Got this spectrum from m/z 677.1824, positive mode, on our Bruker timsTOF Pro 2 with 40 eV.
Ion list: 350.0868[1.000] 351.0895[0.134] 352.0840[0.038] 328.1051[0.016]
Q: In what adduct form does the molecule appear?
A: [2M+Na]+
Q: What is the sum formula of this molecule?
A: C15H21NO3S2
